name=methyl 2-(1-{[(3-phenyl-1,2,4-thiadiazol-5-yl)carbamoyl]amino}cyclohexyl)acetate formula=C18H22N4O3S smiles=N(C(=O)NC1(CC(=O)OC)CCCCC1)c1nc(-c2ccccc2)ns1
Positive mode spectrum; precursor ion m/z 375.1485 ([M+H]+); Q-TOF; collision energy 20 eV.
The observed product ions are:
155.1073 23 C9H15O2+
172.1341 65 C9H18NO2+
178.0441 100 C8H8N3S+
180.0411 5
204.0231 37 C9H6N3OS+
206.0191 2
221.0490 3 C9H9N4OS+
375.1493 30 C18H23N4O3S+
